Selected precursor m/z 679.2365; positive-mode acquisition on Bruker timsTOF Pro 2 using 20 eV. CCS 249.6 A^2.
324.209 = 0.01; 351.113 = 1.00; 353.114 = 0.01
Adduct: [2M+Na]+
Neutral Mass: 328.1235
Formula: C15H18F2N2O4
Rdbe: 7
